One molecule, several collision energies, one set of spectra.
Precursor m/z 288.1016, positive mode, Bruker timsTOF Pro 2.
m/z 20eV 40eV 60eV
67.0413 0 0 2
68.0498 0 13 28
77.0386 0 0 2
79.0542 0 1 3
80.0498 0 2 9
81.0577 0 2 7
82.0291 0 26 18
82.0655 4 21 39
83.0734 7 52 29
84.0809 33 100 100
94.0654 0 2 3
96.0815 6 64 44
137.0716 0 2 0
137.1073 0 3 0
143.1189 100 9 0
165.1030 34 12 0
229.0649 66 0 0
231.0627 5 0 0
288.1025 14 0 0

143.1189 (C7H15N2O+) is most intense at low collision energy but is overtaken by 84.0809 (C5H10N+) at high collision energy.
- What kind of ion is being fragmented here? [M+H]+
- Which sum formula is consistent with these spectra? C11H17N3O4S
- In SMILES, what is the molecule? CNC(=O)C1CCCCN1S(=O)(=O)Cc1ccon1
